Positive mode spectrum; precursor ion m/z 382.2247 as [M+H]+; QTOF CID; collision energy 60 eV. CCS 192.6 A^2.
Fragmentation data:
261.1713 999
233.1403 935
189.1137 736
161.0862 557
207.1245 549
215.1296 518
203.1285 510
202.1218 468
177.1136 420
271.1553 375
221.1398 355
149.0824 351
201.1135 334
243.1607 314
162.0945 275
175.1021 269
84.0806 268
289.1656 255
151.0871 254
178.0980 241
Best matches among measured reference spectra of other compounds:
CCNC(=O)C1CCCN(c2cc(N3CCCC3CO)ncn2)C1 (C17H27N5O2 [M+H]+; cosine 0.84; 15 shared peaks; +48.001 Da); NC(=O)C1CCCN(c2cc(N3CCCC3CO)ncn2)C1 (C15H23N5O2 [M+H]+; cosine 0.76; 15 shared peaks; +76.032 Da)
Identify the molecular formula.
C21H27N5O2
Proposed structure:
O=C(Nc1ccccc1)C1CCCN(c2cc(N3CCCC3CO)ncn2)C1
